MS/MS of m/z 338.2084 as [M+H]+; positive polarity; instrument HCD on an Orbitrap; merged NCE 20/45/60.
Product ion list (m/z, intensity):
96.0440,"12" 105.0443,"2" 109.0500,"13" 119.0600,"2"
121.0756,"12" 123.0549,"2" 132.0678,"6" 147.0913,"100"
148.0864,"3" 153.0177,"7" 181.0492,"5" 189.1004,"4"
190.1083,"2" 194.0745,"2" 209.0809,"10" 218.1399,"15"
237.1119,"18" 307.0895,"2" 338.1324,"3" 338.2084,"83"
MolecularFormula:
C18H23N7
Resolved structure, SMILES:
CCCc1c(C)nc2ncnn2c1N1CCN(c2ccccn2)CC1
Annotated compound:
1-{5-METHYL-6-PROPYL-[1,2,4]TRIAZOLO[1,5-A]PYRIMIDIN-7-YL}-4-(PYRIDIN-2-YL)PIPERAZINE
